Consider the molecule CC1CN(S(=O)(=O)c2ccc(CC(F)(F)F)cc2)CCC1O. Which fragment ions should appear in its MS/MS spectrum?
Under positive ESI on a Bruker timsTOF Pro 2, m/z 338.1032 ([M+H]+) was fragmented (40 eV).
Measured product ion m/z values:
68.0499 : 0.03 (C4H6N+)
69.0700 : 0.04 (C5H9+)
72.0450 : 0.03 (C3H6NO+)
82.0651 : 0.25 (C5H8N+)
96.0809 : 0.20 (C6H10N+)
97.0888 : 0.09 (C6H11N+)
98.0972 : 0.05 (C6H12N+)
100.0759 : 0.06 (C5H10NO+)
109.0449 : 0.72
114.0904 : 0.05 (C6H12NO+)
115.0990 : 0.03 (C6H13NO+)
139.0355 : 0.32 (C8H5F2+)
159.0421 : 1.00 (C8H6F3+)
187.0481 : 0.49
207.0102 : 0.04 (C10H7O3S+)
223.0031 : 0.14 (C8H6F3O2S+)
Collision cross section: 170.7
